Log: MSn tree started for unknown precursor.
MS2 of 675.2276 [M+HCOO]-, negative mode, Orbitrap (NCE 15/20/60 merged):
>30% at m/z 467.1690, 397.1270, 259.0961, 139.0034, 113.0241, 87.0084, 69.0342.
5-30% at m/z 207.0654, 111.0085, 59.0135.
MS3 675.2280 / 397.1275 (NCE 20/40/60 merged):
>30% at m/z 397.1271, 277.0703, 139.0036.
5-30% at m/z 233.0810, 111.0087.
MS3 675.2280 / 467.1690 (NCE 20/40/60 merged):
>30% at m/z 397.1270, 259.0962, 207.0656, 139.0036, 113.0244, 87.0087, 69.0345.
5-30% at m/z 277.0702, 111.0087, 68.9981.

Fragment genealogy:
C33H39O15-, minus C11H18O8 gives C22H21O7-
C33H39O15-, minus C7H12O7 gives C26H27O8-
FORMULA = C32H38O13
NP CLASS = Terpenoids; Monoterpenoids; Secoiridoid monoterpenoids
SMILES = c1cc(CCOC(=O)CC2C(C(=O)OCCc3ccc(O)cc3)=COC(OC3OC(CO)C(O)C(O)C3O)C2=CC)ccc1O
